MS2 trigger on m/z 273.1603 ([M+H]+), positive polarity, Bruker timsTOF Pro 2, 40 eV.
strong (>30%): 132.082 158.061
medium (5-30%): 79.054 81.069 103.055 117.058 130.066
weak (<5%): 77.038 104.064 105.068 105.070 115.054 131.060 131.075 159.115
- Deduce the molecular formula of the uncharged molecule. C16H20N2O2
- Proposed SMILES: Cc1ccc2[nH]c(C(=O)NC3CCC(O)CC3)cc2c1
